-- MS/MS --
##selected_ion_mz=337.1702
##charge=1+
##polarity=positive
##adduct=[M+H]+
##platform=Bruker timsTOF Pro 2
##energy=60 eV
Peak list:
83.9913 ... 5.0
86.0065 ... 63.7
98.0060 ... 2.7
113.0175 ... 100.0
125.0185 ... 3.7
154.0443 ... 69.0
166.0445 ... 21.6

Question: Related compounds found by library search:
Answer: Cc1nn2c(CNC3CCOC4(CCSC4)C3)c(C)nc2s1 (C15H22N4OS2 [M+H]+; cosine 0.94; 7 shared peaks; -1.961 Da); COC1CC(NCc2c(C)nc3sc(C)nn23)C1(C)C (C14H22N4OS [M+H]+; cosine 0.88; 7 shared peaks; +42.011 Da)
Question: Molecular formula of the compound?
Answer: C16H24N4O2S
Question: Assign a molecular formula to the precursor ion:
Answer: C16H25N4O2S+
Question: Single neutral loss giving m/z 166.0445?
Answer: C9H17NO2
Question: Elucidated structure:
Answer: Cc1nn2c(CNC3CCOC4(CCOCC4)C3)c(C)nc2s1
Question: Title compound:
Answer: N-({2,6-dimethylimidazo[2,1-b][1,3,4]thiadiazol-5-yl}methyl)-1,9-dioxaspiro[5.5]undecan-4-amine
